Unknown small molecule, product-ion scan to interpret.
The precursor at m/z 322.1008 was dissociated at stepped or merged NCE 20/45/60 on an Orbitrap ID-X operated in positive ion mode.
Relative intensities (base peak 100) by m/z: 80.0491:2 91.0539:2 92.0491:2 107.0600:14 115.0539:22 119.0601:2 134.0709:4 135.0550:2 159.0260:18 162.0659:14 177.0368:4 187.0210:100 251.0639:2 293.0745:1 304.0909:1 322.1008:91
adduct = [M+H]+
neutral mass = 321.0936
precursor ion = C18H16N3OS+
fragments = 187.0210 C11H7OS+; 162.0659 C8H8N3O+; 159.0260 C10H7S+; 134.0709 C7H8N3+; 107.0600 C6H7N2+
formula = C18H15N3OS
rdbe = 13
groups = amide; benzene ring; thiophene; pyrimidine
smiles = O=C(c1ccc(-c2ccsc2)cc1)N1CCc2ncncc2C1
